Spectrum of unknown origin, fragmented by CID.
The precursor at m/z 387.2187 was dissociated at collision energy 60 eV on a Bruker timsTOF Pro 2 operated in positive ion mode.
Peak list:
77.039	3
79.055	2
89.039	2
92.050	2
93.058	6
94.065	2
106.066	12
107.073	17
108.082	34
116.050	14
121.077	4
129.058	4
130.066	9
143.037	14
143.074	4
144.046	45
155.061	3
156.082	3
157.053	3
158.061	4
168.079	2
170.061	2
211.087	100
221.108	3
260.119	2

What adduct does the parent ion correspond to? [M+H]+
Neutral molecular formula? C24H26N4O
Resolved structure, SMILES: Cc1ccc(CN(CC2CC2)C(=O)c2cn(CCCC#N)c3ccccc23)cn1
